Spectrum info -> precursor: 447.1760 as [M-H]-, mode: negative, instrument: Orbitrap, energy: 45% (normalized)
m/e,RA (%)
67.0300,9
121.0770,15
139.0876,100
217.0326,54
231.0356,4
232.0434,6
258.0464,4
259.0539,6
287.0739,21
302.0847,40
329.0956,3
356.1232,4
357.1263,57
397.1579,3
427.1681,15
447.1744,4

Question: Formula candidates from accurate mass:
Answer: C21H23F3N6O2 (-0.4 ppm), C18H32F3O7P (-1.1 ppm), C26H28N2O3S (+2.7 ppm), C22H28N2O8 (-2.9 ppm), C16H32ClF2N4O4P (+3.3 ppm); 102 CHNOPSFCl formulas within 5 ppm
Question: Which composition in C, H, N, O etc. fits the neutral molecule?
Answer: C21H23F3N6O2
Question: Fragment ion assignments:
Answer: 427.1681 C21H21F2N6O2-, 397.1579 C20H19F2N6O-, 259.0539 C11H5F2N6-
Question: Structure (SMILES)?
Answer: C1CC(n2c(Nc3c(F)cc(F)cc3F)nc3cnc(NC4CCC(O)CC4)nc32)CO1
Question: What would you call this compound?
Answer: Tanzisertib
